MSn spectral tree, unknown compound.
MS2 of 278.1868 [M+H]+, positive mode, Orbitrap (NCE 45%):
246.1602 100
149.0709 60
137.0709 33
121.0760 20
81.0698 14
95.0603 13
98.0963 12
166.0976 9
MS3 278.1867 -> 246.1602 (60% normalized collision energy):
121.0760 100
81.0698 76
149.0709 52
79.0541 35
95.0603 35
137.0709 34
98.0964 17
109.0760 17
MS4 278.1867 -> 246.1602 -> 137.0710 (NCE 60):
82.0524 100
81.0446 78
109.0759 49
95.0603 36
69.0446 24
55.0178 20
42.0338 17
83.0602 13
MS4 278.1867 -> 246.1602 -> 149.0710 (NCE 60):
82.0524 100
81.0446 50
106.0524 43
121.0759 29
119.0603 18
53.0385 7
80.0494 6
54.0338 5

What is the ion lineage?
C15H24N3O2+ -(CH4O)-> C14H20N3O+ -(C7H11N)-> C7H9N2O+
C15H24N3O2+ -(CH4O)-> C14H20N3O+ -(C6H11N)-> C8H9N2O+
formula	C15H23N3O2
smiles	COC1(CNC(=O)C2CCc3nccn3C2)CCCC1
